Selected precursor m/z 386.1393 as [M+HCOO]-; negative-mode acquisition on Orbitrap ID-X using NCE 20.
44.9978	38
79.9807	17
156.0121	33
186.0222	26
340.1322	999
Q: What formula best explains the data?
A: C15H23N3O4S
Q: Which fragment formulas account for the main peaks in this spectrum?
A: 340.1322 C15H22N3O4S-; 156.0121 C6H6NO2S-
Q: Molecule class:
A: Benzenoids > Benzene and substituted derivatives > Benzenesulfonamides
Q: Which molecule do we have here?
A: Levosulpiride
Q: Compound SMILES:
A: CCN1CCCC1CNC(=O)c1cc(S(N)(=O)=O)ccc1OC
